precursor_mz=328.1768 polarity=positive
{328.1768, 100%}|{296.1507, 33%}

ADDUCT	[M+H]+
NEUTRAL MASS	327.1695
FORMULA	C17H21N5O2
FRAGMENTS	296.1507 C16H18N5O+
SMILES	COCCN(CCOC)c1ncnc2c1cnn2-c1ccccc1
INSTRUMENT	Orbitrap ID-X
COLLISION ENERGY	20% (normalized)
